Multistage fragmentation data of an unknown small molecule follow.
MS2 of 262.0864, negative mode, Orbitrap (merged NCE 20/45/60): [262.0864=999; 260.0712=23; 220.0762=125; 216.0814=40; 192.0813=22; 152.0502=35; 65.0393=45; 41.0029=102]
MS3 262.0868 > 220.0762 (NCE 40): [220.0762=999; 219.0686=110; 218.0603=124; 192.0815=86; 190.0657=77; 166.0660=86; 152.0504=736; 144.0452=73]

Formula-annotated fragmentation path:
C17H12NO2- -(C2H2O)-> C15H10NO-
Adduct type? [M-H]-. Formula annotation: C17H13NO2. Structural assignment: Oc1cc(O)cc(C=Cc2ccnc3ccccc23)c1. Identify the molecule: RV01.
